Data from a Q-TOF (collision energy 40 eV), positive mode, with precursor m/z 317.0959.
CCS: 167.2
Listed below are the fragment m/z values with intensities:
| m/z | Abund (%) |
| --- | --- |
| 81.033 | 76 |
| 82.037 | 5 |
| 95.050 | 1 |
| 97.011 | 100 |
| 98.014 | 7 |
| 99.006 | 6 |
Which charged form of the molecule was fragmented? [M+H]+
Suggest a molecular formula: C16H16N2O3S
Canonical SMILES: O=C(NCc1ccco1)N(Cc1ccco1)Cc1cccs1
